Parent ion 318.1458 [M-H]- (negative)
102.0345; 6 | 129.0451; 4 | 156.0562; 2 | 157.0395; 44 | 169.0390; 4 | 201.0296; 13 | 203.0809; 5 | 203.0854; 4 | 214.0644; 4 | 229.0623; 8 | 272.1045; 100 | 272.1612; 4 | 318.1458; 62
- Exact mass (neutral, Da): 319.1532
- Based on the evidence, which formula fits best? C16H21N3O4
- Precursor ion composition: C16H20N3O4-
- Functional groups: ester, alcohol, urea, benzene ring, indole
- Connectivity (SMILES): CCOC(=O)c1[nH]c2ccccc2c1NC(=O)N(CC)CCO
- Exam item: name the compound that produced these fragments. ethyl 3-{[ethyl(2-hydroxyethyl)carbamoyl]amino}-1H-indole-2-carboxylate
- Which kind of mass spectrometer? Bruker timsTOF Pro 2
- Which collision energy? 20/40/60 eV combined
- CCS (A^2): 175.6
